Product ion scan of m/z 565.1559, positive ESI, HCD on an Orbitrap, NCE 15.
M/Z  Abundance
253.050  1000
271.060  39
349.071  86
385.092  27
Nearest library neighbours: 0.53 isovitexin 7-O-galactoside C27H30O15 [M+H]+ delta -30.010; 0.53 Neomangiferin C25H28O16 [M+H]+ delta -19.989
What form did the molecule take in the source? [M+H]+
Provide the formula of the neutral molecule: C26H28O14
Determine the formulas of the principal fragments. 349.071 C20H13O6+, 271.060 C15H11O5+, 253.050 C15H9O4+
Biosynthesis-based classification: Polyketides; Polycyclic aromatic polyketides; Anthraquinones and anthrones
Which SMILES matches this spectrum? O=C1c2ccccc2C(=O)c2c1cc(OC1OC(COC3OCC(O)C(O)C3O)C(O)C(O)C1O)c(CO)c2O
Q: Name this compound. Lucidin-3-O-primveroside
Best-documented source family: Rubiaceae
